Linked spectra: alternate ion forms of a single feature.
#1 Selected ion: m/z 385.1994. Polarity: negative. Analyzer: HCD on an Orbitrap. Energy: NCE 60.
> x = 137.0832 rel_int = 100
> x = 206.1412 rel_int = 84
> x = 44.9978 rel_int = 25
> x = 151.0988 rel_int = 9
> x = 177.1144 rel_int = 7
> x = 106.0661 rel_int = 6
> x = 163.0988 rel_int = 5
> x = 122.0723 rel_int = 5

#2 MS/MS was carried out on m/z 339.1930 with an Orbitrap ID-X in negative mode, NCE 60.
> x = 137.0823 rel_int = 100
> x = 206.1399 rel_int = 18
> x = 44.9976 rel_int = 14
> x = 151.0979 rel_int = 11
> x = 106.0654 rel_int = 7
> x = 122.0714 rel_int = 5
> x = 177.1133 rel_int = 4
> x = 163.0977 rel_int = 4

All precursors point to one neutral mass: 340.2012 from 385.1994 as [M+HCOO]-; 340.2003 from 339.1930 as [M-H]-.
Question: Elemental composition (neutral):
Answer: C18H24N6O
Question: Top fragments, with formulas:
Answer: from the [M+HCOO]- precursor, 206.1412 C10H16N5-, 177.1144 C9H13N4-, 151.0988 C7H11N4-, 137.0832 C6H9N4-, 106.0661 C7H8N-
Question: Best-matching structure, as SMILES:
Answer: Cc1cccc(NC(=O)N2CCN(c3cnnc(N(C)C)c3)CC2)c1
